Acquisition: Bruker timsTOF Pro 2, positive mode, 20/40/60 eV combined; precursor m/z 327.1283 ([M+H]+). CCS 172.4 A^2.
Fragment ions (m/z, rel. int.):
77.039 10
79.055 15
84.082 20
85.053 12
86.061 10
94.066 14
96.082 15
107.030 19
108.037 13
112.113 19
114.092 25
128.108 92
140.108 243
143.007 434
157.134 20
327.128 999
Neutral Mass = 326.1197
Precursor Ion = C16H21ClFN2O2+
Formula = C16H20ClFN2O2
Name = 2-(2-chloro-4-fluorophenyl)-N-[(4-cyclopropylmorpholin-2-yl)methyl]acetamide
Smiles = O=C(Cc1ccc(F)cc1Cl)NCC1CN(C2CC2)CCO1
